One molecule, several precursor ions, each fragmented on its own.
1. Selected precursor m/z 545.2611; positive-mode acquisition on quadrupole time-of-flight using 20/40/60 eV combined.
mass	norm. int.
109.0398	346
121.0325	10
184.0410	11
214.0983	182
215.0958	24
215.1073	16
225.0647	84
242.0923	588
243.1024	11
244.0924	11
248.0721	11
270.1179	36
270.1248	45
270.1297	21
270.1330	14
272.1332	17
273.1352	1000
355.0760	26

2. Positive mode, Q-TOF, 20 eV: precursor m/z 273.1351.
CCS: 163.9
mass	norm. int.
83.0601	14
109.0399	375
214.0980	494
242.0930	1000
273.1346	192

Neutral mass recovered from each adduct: 272.1269 from 545.2611 as [2M+H]+, 272.1278 from 273.1351 as [M+H]+.
Q: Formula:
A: C14H16N4O2
Q: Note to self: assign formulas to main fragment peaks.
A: from the [M+H]+ precursor, 242.0930 C13H12N3O2+, 214.0980 C12H12N3O+, 109.0399 C5H5N2O+
Q: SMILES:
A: CNC(=O)Cc1ccc(NC(=O)c2cnn(C)c2)cc1
